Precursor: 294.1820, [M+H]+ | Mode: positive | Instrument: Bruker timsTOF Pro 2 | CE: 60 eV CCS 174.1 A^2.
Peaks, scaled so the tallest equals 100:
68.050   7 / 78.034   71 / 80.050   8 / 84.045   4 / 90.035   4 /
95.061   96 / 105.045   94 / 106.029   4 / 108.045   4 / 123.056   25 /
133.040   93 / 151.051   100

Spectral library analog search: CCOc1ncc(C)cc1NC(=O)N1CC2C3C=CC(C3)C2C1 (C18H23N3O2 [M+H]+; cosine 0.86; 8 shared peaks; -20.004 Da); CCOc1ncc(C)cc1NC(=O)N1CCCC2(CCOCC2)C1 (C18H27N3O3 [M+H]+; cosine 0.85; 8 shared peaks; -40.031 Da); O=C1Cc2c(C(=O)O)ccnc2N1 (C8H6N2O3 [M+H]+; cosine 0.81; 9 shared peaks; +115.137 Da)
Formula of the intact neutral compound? C15H23N3O3
Rings/DBs: 6
Compound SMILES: CCOc1ncc(C)cc1NC(=O)N1CCCOC(C)C1
